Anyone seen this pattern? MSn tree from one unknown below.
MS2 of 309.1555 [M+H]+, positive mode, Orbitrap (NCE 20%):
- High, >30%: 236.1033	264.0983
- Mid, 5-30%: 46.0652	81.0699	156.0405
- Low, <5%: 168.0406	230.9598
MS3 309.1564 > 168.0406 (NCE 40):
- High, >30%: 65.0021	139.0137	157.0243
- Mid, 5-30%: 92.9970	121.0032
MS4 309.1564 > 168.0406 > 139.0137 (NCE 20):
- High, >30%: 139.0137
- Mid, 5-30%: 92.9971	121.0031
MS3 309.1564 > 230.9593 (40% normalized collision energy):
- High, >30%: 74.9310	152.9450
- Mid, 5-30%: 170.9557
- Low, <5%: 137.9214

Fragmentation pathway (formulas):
C14H21N4O4+ -(C8H15NO)-> C6H6N3O3+ -(CH3N)-> C5H3N2O3+
formula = C14H20N4O4
smiles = CN(C)C(=O)C1(CNC(=O)c2cc(C(=O)O)[nH]n2)CCCC1
